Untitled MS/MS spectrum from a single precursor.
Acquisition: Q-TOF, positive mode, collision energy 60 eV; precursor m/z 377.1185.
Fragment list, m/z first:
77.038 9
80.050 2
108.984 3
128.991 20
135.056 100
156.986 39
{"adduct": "[M+H]+", "formula": "C18H18ClFN4O2", "smiles": "O=C(c1ccc(F)cc1Cl)N1CCN(C(=O)c2n[nH]c3c2CCC3)CC1"}
